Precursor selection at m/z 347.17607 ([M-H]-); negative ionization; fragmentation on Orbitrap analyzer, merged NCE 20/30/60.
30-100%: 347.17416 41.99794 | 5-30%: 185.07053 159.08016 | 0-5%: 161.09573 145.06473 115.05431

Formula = C22H24N2O2
Fragments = 185.07053 C11H9N2O-; 161.09573 C11H13O-; 159.08016 C11H11O-; 41.99794 CNO-
Diagnostic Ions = 41.99794 = cyanate
Class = Indoles
Groups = amide, benzene ring, indole
Smiles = O=C(NCCc1c[nH]c2ccccc12)C1(c2ccccc2)CCOCC1
